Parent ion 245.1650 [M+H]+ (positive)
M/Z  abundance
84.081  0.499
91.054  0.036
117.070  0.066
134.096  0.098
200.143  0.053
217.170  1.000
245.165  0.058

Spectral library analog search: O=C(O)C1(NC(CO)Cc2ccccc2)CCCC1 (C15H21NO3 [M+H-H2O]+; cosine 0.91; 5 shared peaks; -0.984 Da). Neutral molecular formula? C15H20N2O. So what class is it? Organic acids and derivatives > Carboxylic acids and derivatives > Amino acids, peptides, and analogues. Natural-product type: Alkaloids; Lysine alkaloids; Quinolizidine alkaloids. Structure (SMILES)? O=C1NC(Cc2ccccc2)CN2CCCCC12. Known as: Verruculotoxin. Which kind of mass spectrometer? Orbitrap ID-X. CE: NCE 30%.
